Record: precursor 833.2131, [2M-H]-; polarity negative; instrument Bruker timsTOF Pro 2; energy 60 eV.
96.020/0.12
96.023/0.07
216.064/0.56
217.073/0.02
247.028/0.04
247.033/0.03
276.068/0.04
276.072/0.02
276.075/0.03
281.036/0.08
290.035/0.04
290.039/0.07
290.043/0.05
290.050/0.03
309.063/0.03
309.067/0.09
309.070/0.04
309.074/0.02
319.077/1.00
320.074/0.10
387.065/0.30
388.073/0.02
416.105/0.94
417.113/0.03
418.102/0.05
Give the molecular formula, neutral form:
C18H19N5O5S
Elemental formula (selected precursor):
C36H37N10O10S2-
Main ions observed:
96.020 C3H2N3O-
Assigned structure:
CCOc1ccc(NS(=O)(=O)c2ccc(C(=O)NCc3n[nH]c(=O)[nH]3)cc2)cc1
